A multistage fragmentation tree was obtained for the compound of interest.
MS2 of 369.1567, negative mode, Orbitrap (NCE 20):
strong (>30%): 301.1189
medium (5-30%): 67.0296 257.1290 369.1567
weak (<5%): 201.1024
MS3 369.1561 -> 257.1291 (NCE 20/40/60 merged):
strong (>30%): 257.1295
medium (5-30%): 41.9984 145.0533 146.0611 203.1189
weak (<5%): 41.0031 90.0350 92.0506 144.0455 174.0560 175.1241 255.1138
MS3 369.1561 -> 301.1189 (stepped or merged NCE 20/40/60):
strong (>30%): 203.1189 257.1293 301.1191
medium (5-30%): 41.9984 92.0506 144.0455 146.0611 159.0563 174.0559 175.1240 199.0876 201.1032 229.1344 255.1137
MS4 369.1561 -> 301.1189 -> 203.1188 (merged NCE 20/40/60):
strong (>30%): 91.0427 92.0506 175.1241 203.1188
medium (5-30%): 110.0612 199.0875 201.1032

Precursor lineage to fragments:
C19H21N4O4- -(C4H4N2O2)-> C15H17N2O2-
C19H21N4O4- -(C3H4N2)-> C16H17N2O4- -(C4H2O3)-> C12H15N2O-
Q: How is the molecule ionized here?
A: [M-H]-
Q: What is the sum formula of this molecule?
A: C19H22N4O4
Q: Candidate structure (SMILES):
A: O=C(CCn1ccnc1)Nc1cccc(C(=O)N2CCCCC2C(=O)O)c1
